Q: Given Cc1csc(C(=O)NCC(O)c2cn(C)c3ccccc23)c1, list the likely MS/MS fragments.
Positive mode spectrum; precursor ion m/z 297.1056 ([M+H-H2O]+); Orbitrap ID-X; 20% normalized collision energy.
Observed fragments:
#m/z,I,Ion
125.006,1000,C6H5OS+
158.060,37,C10H8NO+
166.032,74,C8H8NOS+
174.092,47,C11H12NO+
199.087,37,C12H11N2O+
254.100,78,
280.079,202,C17H14NOS+
297.106,432,C17H17N2OS+
